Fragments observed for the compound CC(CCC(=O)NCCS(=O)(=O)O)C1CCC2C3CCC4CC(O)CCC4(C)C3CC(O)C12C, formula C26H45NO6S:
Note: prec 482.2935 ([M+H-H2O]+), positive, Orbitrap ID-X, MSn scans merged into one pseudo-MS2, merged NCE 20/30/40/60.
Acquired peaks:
mz:
256.0215; 222.0554; 156.0114; 149.0234; 126.0219; 121.0285; 108.0444; 108.0114; 92.0495; 80.0495; 65.0386; 44.0495
Abund:
40; 10; 56; 74; 25; 11; 61; 10; 100; 16; 91; 19
annotation:
-; -; C6H6NO2S+; -; C2H8NO3S+; -; -; C2H6NO2S+; C6H6N+; C5H6N+; C5H5+; C2H6N+
